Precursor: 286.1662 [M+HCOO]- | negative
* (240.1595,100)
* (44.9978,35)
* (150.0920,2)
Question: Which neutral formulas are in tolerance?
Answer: C13H23NO3 (+0.8 ppm)
Question: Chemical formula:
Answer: C13H23NO3
Question: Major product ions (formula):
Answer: 240.1595 C13H22NO3-
Question: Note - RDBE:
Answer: 3
Question: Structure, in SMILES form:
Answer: CC=CC=C(C)C(=O)NC(CO)C(C)(O)CC
Question: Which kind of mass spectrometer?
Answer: Orbitrap ID-X
Question: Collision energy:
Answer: 15% (normalized)
